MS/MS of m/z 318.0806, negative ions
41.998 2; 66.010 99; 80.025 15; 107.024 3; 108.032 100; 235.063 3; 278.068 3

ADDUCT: [M-H]-
CANDIDATE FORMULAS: C14H11F2N5O2 (-0.6 ppm), C15H15FN3O2P (-2.2 ppm), C9H23ClN3O3PS (-2.4 ppm), C9H14F5N5S (-3.5 ppm), C9H14FN7O3S (+5.0 ppm); 32 CHNOPSFCl formulas within 5 ppm
FORMULA: C14H11F2N5O2
PRECURSOR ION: C14H10F2N5O2-
SMILES: c1cccc2c1CC(c1nc(-c3ncn[nH]3)no1)C(C(F)F)O2
INSTRUMENT: Orbitrap ID-X, MSn scans merged into one pseudo-MS2
COLLISION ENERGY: stepped or merged NCE 15/20/40/60
